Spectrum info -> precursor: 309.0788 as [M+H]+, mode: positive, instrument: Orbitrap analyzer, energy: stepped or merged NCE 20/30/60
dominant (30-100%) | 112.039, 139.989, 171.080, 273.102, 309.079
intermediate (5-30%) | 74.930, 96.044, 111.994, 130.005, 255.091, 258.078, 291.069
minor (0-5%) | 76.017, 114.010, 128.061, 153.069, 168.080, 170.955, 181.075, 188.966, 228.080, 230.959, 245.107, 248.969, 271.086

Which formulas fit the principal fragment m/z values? 291.069 C18H12ClN2+, 273.102 C18H13N2O+, 258.078 C17H10N2O+, 255.091 C18H11N2+, 153.069 C12H9+, 139.989 C6H3ClNO+, 111.994 C5H3ClN+
Annotation, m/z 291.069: C18H12ClN2+
Determine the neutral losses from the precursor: H2O (water) to 291.069, ClH (hydrogen chloride) to 273.102
Which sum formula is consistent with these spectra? C18H13ClN2O
Structure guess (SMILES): O=C(Nc1ccc2c3c(cccc13)CC2)c1cccnc1Cl
